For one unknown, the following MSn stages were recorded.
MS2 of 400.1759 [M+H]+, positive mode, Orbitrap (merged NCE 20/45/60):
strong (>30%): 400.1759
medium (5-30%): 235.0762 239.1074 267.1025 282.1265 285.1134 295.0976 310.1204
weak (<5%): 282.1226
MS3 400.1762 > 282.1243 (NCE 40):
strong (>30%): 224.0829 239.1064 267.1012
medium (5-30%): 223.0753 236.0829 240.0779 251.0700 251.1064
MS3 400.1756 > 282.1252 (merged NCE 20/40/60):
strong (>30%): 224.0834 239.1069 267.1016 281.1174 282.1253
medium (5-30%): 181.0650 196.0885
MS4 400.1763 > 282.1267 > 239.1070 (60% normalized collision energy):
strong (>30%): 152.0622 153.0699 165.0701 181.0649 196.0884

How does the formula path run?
C22H26NO6+ -(C4H8NO3)-> C18H18O3+
C22H26NO6+ -(C4H8NO3)-> C18H18O3+
formula	C22H25NO6
class	Hydrocarbon derivatives > Tropones
np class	Alkaloids / Tyrosine alkaloids
name	colchicine
smiles	COc1cc2c(c(OC)c1OC)-c1ccc(OC)c(=O)cc1C(NC(C)=O)CC2
reported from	Colchicum autumnale, Colchicum speciosum, Colchicum ritchii, Colchicum bulbocodium and 32 more
